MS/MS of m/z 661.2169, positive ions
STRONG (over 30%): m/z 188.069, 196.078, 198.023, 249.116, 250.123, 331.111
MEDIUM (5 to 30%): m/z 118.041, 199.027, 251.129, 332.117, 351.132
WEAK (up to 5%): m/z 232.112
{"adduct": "[2M+H]+", "formula": "C17H18N2O3S", "smiles": "Cc1ccc(S(N)(=O)=O)c(C(=O)N2CCc3c(C)cccc32)c1", "instrument": "Bruker timsTOF Pro 2", "collision_energy": "60 eV", "ccs": "243.8"}
